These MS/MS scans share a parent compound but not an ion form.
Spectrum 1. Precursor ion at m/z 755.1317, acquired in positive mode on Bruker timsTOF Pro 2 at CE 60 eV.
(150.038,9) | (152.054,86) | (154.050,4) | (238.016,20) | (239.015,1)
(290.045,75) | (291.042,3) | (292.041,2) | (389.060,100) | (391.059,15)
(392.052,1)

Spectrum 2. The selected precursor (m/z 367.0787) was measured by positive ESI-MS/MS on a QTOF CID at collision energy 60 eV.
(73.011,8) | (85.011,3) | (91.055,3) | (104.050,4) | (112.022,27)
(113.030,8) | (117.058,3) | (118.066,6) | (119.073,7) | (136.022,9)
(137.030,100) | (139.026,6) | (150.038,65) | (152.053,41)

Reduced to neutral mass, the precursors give 366.0712 from 755.1317 as [2M+Na]+; 366.0714 from 367.0787 as [M+H]+.
Which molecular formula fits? C16H18N2O4S2
Write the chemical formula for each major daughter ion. from the [2M+Na]+ precursor, 389.060 C16H18N2NaO4S2+; 290.045 C12H13NNaO4S+; 152.054 C8H10NS+; 150.038 C8H8NS+
Compound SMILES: Cc1cnc(C(NS(=O)(=O)c2cccc3c2OCCO3)C2CC2)s1
Identified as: N-[cyclopropyl(5-methyl-1,3-thiazol-2-yl)methyl]-2,3-dihydro-1,4-benzodioxine-5-sulfonamide
